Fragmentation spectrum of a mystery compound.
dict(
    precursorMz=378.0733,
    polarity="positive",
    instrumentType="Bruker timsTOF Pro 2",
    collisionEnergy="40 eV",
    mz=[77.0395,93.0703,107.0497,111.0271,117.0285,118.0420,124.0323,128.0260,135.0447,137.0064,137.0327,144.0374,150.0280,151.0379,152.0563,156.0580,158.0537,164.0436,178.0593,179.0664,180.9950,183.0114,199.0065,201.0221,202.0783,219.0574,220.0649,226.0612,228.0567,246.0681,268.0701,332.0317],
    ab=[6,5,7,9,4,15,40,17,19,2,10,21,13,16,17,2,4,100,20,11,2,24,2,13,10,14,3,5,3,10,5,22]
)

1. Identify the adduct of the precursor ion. [M+H]+
2. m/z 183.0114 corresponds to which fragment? C8H7O3S+
3. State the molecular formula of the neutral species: C14H14F3N3O4S
4. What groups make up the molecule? carboxylic acid; sulfonamide; benzene ring; pyrazole; trifluoromethyl
5. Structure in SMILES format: CCn1ncc(NS(=O)(=O)c2ccc(C(=O)O)cc2C)c1C(F)(F)F
6. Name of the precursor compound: 4-{[1-ethyl-5-(trifluoromethyl)-1H-pyrazol-4-yl]sulfamoyl}-3-methylbenzoic acid
